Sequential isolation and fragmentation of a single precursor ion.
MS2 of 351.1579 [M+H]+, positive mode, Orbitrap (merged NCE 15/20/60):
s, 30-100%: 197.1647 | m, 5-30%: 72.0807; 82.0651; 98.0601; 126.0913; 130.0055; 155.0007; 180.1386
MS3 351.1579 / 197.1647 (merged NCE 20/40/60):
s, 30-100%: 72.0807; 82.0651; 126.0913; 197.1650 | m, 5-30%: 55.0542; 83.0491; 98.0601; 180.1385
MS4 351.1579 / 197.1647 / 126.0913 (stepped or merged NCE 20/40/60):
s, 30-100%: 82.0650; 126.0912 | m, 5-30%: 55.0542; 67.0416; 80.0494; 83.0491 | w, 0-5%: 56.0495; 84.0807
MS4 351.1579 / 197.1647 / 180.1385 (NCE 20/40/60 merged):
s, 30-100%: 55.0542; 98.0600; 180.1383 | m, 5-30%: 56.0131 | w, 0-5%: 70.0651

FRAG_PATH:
C17H24ClN4O2+, minus C6H3ClN2O gives C11H21N2O+, minus C4H9N gives C7H12NO+
C17H24ClN4O2+, minus C6H3ClN2O gives C11H21N2O+, minus H3N gives C11H18NO+
{"formula": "C17H23ClN4O2", "smiles": "O=C(CC1CCN(C(=O)Nc2cc(Cl)ccn2)CC1)N1CCCC1"}
